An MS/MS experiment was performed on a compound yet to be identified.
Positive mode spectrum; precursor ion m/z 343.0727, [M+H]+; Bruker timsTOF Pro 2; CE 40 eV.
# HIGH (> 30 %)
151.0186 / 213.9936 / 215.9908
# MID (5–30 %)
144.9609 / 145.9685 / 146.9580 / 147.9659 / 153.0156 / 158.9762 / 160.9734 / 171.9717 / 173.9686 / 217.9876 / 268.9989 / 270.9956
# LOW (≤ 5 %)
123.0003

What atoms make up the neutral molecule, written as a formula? C14H16Cl2N4O2. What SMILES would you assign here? CC(C)C(O)CNC(=O)c1cnnn1-c1cccc(Cl)c1Cl. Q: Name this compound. 1-(2,3-dichlorophenyl)-N-(2-hydroxy-3-methylbutyl)-1H-1,2,3-triazole-5-carboxamide.
